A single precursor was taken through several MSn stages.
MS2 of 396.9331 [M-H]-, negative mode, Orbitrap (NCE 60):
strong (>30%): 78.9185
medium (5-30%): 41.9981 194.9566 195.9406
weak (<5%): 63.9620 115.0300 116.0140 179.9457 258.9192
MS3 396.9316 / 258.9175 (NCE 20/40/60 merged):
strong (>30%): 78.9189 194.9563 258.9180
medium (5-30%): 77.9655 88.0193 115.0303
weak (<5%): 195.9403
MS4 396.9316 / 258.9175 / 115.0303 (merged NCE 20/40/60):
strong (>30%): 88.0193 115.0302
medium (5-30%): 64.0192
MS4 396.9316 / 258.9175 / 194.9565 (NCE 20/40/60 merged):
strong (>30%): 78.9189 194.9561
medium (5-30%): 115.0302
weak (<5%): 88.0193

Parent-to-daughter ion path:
C14H10BrN2O3S2-, minus C7H6OS gives C7H4BrN2O2S-
formula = C14H11BrN2O3S2
smiles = Cc1sccc1CC(=O)NS(=O)(=O)c1cc(Br)cc(C#N)c1
